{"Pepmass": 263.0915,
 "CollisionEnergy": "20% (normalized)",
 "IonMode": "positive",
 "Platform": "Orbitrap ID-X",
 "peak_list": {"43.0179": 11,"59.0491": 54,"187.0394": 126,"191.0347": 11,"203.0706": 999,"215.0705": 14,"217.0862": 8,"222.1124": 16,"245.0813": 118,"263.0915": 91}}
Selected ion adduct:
[M+H]+
Determine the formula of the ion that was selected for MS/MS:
C14H15O5+
Losses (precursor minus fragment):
H2O (water) to 245.0813
Elemental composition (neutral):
C14H14O5
Rings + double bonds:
8
NP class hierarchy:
Shikimates and Phenylpropanoids / Coumarins
Structure, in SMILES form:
c1cc2c(c3oc(=O)ccc13)C(O)C(O)C(C)(C)O2
Which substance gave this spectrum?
Khellactone
